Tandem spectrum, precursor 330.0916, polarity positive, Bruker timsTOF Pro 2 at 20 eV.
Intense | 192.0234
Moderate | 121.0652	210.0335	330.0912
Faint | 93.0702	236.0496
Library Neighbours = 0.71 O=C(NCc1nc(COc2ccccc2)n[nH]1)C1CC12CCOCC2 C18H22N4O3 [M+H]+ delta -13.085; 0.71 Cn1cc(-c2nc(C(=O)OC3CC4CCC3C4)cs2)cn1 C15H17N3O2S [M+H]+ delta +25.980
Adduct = [M+H]+
Formula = C16H15N3O3S
Fragments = 236.0496 C10H10N3O2S+, 192.0234 C8H6N3OS+, 121.0652 C8H9O+
Smiles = O(CCOC(=O)c1csc(-c2cnn(C)c2)n1)c1ccccc1
